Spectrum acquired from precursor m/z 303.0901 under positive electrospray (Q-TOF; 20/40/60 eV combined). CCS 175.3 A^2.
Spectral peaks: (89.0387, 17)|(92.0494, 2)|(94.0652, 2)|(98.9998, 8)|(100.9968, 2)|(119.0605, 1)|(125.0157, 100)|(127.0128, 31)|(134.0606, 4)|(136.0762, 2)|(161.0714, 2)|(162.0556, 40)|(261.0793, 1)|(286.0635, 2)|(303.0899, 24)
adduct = [M+H]+
formula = C16H15ClN2O2
smiles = CC(=O)Nc1cccc(C(=O)NCc2cccc(Cl)c2)c1
